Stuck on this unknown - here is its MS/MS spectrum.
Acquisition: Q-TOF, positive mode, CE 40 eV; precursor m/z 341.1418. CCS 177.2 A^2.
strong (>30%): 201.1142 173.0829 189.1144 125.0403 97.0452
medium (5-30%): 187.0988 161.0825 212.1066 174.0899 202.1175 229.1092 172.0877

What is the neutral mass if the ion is [M+H]+? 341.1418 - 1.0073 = 340.1345 Da.
59 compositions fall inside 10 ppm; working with C18H17FN4O2 (+2.9 ppm; RDBE 12).
Taking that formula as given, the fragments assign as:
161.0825 C8H9N4+, loss of C10H9FO2
125.0403 C7H6FO+, loss of C11H12N4O
97.0452 C6H6F+, loss of C12H12N4O2
Substructures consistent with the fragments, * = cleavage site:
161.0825 *Nc1ccccc1-c1nncn1*
125.0403 *COc1ccccc1F
97.0452 *c1ccccc1F
Answer: N-[2-(4-ethyl-4H-1,2,4-triazol-3-yl)phenyl]-2-(2-fluorophenoxy)acetamide; C18H17FN4O2; CCn1cnnc1-c1ccccc1NC(=O)COc1ccccc1F
Similar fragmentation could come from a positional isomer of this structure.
